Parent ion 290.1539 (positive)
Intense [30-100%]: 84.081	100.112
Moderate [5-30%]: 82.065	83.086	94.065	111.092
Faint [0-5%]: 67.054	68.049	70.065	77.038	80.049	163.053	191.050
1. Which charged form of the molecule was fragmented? [M+H]+
2. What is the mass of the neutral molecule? 289.1460
3. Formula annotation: C12H23N3O3S
4. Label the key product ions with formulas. 111.092 C6H11N2+, 100.112 C6H14N+, 94.065 C6H8N+, 84.081 C5H10N+, 82.065 C5H8N+
5. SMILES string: O=C1NCCCCC1NS(=O)(=O)N1CCCCCC1
6. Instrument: Bruker timsTOF Pro 2
7. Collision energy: 60 eV
8. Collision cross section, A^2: 161.3
